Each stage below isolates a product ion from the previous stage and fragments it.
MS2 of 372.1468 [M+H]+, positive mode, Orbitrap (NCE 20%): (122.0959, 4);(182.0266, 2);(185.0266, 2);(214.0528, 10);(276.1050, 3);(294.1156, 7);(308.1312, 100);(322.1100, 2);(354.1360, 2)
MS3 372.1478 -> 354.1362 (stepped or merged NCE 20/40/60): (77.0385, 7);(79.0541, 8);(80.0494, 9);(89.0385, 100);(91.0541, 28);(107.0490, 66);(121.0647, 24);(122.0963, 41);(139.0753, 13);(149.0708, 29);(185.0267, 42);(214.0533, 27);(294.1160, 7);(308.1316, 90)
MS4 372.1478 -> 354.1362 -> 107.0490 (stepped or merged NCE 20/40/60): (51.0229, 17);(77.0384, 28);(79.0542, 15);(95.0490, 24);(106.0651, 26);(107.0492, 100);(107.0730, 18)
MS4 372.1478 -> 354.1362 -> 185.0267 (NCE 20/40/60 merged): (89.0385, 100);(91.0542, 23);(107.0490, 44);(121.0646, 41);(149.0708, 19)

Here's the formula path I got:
C17H26NO6S+ -(H2O)-> C17H24NO5S+ -(C10H17NO4S)-> C7H7O+
C17H26NO6S+ -(H2O)-> C17H24NO5S+ -(C9H15NO2)-> C8H9O3S+
FORMULA	C17H25NO6S
SMILES	COCc1cccc(S(=O)(=O)N2CCC(O)(C(C)(C)C(=O)O)CC2)c1
NAME	2-{4-hydroxy-1-[3-(methoxymethyl)benzenesulfonyl]piperidin-4-yl}-2-methylpropanoic acid
